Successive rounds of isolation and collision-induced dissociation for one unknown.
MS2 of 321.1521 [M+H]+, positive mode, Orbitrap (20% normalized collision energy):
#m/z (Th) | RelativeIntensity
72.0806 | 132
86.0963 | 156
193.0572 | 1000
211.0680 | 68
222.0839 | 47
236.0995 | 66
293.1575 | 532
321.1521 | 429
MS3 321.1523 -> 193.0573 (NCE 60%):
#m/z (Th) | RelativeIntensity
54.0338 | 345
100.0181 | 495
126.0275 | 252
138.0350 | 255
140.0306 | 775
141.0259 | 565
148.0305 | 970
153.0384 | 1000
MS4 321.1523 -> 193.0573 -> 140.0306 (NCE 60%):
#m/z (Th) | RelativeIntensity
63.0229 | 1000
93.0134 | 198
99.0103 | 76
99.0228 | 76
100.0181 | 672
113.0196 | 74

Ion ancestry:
C16H19F2N4O+ -(C6H12N2O)-> C10H7F2N2+ -(C3H3N)-> C7H4F2N+
Formula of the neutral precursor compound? C16H18F2N4O. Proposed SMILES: N1(C)C(=O)CN(Cc2ccn(-c3c(F)cccc3F)n2)CC1C.
